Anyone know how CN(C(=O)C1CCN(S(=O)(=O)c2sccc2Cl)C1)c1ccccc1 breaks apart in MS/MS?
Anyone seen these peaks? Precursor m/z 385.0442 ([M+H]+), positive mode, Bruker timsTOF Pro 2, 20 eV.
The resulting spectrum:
267.080 / 100, 277.971 / 52, 385.045 / 45, 198.014 / 43, 108.081 / 22, 187.124 / 9, 249.977 / 3
CCS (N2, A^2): 182.4
